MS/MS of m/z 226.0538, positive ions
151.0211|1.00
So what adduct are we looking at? [M+H]+
Molecular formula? C10H11NO3S
Fragment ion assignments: 151.0211 C8H7OS+
What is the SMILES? C1CCc2cc(C(=O)NCC(=O)O)sc21
Which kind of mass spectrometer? Orbitrap ID-X
Energy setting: NCE 20
